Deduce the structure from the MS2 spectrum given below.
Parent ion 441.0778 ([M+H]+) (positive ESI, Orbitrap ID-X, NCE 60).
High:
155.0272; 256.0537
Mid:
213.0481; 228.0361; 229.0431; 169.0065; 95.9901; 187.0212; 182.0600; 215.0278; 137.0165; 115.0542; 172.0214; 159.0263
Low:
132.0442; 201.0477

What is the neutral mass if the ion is [M+H]+? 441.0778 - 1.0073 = 440.0705 Da.
Formula: C21H17ClN4O3S, -1.1 ppm, RDBE 15 (one of 174 candidates at 5 ppm).
Fragment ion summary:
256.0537 C13H10N3OS+, loss of C8H8ClNO2
132.0442 C8H6NO+, loss of C13H12ClN3O2S
Fragment-to-structure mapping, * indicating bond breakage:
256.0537 *Cn1nc(-c2ccccc2)c2sc(C)nc2c1=O
Note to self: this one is COc1ccc(Cl)cc1NC(=O)Cn1nc(-c2ccccc2)c2sc(C)nc2c1=O, C21H17ClN4O3S.
